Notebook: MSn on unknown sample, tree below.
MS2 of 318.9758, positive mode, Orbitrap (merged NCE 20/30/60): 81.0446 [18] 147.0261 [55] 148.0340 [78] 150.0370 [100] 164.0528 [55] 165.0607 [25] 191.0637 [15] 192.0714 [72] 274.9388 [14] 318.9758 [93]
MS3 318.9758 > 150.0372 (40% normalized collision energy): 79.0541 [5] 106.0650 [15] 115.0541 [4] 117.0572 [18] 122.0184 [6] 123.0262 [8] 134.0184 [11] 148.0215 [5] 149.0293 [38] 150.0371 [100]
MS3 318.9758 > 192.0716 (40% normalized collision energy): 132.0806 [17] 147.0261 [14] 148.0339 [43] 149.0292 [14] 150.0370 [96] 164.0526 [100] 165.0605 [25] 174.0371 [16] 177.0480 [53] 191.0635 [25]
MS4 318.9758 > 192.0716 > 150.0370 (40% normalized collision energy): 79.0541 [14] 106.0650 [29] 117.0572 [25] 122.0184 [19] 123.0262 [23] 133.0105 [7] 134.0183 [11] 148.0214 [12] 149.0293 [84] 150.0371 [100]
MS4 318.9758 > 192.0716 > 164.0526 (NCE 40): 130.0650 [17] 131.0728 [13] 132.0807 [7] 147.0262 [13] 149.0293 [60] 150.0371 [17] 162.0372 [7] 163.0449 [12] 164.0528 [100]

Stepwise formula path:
C10H12IN2S+ -(C2H4IN)-> C8H8NS+
C10H12IN2S+ -(I)-> C10H12N2S+ -(C2H4N)-> C8H8NS+
C10H12IN2S+ -(I)-> C10H12N2S+ -(CH2N)-> C9H10NS+
- Which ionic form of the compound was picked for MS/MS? [M+H]+
- Write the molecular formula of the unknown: C10H11IN2S
- Deduced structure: Cc1sc(C)c(C2C=CNC=N2)c1I
- Give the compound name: 6-(4-iodo-2,5-dimethyl-3-thienyl)-1,6-dihydropyrimidine
